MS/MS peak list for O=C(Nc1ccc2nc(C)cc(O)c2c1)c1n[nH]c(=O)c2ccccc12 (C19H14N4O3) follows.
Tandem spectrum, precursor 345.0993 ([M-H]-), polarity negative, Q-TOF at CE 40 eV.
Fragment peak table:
strong (>30%): 199.0522 145.0416
medium (5-30%): 173.0721 102.0347
weak (<5%): 117.0441
Ion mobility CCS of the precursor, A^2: 188.6
